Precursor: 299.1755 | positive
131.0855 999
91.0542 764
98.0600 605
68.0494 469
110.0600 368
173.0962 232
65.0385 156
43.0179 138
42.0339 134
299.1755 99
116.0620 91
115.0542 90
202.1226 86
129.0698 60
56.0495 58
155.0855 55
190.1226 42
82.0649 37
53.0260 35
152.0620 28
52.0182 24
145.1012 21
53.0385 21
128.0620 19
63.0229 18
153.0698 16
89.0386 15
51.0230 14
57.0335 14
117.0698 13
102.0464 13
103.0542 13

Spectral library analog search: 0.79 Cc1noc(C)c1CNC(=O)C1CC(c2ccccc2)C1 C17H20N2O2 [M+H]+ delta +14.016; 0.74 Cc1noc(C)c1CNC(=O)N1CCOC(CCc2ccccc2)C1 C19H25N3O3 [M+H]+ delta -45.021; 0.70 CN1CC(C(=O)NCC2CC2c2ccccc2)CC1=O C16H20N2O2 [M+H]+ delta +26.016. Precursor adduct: [M+H]+. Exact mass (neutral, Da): 298.1681. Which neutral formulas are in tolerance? C18H22N2O2 (+0.3 ppm), C13H25F3N2S (-2.8 ppm), C13H22F4N2O (+4.7 ppm); 12 CHNOPSFCl formulas within 5 ppm. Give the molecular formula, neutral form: C18H22N2O2. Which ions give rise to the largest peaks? 131.0855 C10H11+, 98.0600 C5H8NO+, 91.0542 C7H7+. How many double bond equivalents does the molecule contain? 9. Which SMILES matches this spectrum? Cc1noc(C)c1CNC(=O)CC1CCCc2ccccc21. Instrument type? Orbitrap ID-X, MSn scans merged into one pseudo-MS2. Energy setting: NCE 20/30/40/60 merged.
